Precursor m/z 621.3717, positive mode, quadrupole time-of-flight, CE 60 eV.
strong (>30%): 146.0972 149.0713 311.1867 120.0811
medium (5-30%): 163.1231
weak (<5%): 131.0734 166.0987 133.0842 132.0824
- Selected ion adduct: [2M+H]+
- What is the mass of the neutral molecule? 310.1794
- State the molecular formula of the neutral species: C18H22N4O
- Major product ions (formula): 311.1867 C18H23N4O+, 163.1231 C10H15N2+, 149.0713 C8H9N2O+, 146.0972 C10H12N+, 120.0811 C8H10N+
- Which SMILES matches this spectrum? O=C(c1[nH]nc2c1CCCC2)N1CCCC(c2ccncc2)C1
